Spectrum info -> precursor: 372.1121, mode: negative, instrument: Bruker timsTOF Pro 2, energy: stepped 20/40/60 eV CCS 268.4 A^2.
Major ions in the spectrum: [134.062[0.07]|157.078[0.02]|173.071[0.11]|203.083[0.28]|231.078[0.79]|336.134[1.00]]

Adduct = [M+Cl]-
Formula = C19H19N3O3
Smiles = O=C(Nc1cnc2c(c1)COCC2)C1CC(=O)N(c2ccccc2)C1
